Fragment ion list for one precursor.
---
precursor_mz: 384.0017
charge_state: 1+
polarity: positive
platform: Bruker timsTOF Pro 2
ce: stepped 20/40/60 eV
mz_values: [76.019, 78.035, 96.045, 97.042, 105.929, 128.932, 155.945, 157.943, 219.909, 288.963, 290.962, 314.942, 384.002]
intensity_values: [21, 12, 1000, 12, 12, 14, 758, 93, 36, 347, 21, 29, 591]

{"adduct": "[M+H]+", "precursor_ion": "C14H15BrN3O3S+", "fragments": "288.963 C9H10BrN2O2S+, 155.945 C5H3BrN+, 96.045 C5H6NO+", "formula": "C14H14BrN3O3S", "rdbe": "9", "groups": "sulfonamide, pyridine, pyrrolidine, aryl bromide", "smiles": "O=S(=O)(c1cncc(Br)c1)N1CCC(Oc2ccncc2)C1"}
